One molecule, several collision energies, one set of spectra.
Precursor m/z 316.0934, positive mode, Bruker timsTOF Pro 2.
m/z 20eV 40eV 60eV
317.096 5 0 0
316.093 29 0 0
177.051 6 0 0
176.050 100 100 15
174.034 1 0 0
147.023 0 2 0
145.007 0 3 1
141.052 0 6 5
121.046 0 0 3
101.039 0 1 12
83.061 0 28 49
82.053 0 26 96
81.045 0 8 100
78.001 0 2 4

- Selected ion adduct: [M+H]+
- Neutral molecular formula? C13H15F2N3O2S
- Structure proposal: CC(c1ccc(F)c(F)c1)N(C)S(=O)(=O)c1cn(C)cn1
